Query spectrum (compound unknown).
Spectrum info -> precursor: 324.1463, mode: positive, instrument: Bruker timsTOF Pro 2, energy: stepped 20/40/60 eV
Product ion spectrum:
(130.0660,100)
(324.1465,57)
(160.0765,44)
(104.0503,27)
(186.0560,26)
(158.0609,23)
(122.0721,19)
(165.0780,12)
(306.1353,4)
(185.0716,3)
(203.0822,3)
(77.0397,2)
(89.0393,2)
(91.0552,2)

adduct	[M+H]+
neutral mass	323.1382
precursor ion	C17H18N5O2+
fragments	306.1353 C17H16N5O+; 186.0560 C11H8NO2+; 185.0716 C11H9N2O+; 165.0780 C7H9N4O+; 160.0765 C10H10NO+; 158.0609 C10H8NO+; 130.0660 C9H8N+; 122.0721 C6H8N3+
neutral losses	H2O (water) to 306.1353
diagnostic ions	77.0397 = phenyl
formula	C17H17N5O2
rdbe	12
groups	amide; benzene ring
smiles	Cc1nc(-c2ccccc2)oc1C(=O)NCc1nc(C2CC2)n[nH]1
